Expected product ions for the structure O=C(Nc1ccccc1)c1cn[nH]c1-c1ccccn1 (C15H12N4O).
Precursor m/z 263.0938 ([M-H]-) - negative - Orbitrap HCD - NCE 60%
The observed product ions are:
m/z           интенсивность отнесение
92.0501       999           C6H6N-
144.0563      851           C8H6N3-
116.0502      95
40.0188       37
65.0140       33            C3HN2-
65.9980       25
